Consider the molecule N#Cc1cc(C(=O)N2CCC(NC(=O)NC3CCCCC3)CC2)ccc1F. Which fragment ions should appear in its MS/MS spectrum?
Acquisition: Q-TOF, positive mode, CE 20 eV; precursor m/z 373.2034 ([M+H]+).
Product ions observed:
248.1197=100 | 231.0933=45 | 100.1126=7 | 274.0985=3 | 148.0201=2
Collision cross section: 191.6
